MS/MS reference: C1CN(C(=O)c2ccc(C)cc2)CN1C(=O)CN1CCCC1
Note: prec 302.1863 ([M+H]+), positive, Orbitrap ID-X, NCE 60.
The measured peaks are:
Peak,m/z (Th),Intensity,assignment
1,84.080,100,C5H10N+
2,119.049,98,C8H7O+
3,133.076,26,C8H9N2+
4,173.108,71,C11H13N2+
5,185.108,22,C12H13N2+
6,202.134,27,C12H16N3+
7,228.114,22,C13H14N3O+
